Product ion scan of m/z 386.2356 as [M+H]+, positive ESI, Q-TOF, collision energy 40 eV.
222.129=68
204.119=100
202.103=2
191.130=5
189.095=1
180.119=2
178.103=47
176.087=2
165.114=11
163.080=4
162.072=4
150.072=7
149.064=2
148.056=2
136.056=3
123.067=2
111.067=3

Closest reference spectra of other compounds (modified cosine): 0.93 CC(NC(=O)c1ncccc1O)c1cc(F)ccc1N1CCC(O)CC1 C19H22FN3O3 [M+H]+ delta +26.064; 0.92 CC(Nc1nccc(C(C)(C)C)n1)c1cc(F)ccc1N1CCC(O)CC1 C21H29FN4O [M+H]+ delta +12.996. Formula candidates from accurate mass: C20H35NO4S (-0.9 ppm), C21H28FN5O (+1.4 ppm), C13H32FN7O3S (+3.1 ppm), C16H31N7O2S (+6.0 ppm), C19H38Cl2FNO (-8.1 ppm); 41 CHNOPSFCl formulas within 10 ppm. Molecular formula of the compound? C21H28FN5O. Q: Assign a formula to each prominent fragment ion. 222.129 C13H17FNO+, 204.119 C13H15FN+, 191.130 C10H15N4+, 178.103 C11H13FN+, 163.080 C10H10FN+, 162.072 C10H9FN+, 150.072 C9H9FN+, 136.056 C8H7FN+. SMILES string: CC(Nc1cc(NCC2CC2)ncn1)c1cc(F)ccc1N1CCC(O)CC1.
